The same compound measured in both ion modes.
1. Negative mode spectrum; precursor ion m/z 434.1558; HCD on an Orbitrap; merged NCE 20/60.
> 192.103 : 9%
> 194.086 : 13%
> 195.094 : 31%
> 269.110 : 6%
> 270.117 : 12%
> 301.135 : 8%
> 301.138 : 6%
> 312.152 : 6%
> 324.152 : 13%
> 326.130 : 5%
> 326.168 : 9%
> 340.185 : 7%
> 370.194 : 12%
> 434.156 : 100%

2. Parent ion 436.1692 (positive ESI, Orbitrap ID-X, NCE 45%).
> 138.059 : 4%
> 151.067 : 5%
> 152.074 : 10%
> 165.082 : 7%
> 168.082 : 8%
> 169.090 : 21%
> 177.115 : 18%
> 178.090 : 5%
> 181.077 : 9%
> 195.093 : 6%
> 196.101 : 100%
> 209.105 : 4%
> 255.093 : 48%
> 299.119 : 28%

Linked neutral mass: 435.1631 from 434.1558 as [M-H]-, 435.1619 from 436.1692 as [M+H]+
- Determine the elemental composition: C21H26FN3O4S
- Annotate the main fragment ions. from the [M+H]+ precursor, 195.093 C10H12FN2O+, 181.077 C9H10FN2O+, 177.115 C11H15NO+, 168.082 C9H11FNO+, 165.082 C9H10FN2+
- Elucidated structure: CCN(CC)C(=O)c1ccc(S(=O)(=O)Nc2cc(F)cc(N3CCOCC3)c2)cc1
